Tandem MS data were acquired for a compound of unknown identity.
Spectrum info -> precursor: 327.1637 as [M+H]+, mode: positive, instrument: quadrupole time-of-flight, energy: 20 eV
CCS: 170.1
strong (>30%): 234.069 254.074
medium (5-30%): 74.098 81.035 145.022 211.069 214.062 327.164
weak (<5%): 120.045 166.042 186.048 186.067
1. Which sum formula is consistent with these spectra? C15H20F2N4O2
2. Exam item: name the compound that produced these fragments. N-[2-(diethylamino)-2-(furan-2-yl)ethyl]-1-(difluoromethyl)-1H-pyrazole-5-carboxamide
3. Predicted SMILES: CCN(CC)C(CNC(=O)c1ccnn1C(F)F)c1ccco1
